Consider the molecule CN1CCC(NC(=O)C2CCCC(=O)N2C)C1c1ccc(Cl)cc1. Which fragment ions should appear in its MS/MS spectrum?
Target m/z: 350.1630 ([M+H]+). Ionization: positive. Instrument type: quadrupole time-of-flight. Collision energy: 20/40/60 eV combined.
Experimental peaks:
mass       intensity
=====================
84.0811    16
112.0762   90
115.0545   4
116.0624   3
125.0153   2
128.0623   4
130.0806   3
151.0318   2
157.0886   2
158.0970   4
159.1049   7
168.0581   2
192.0580   4
194.0729   28
350.1634   100
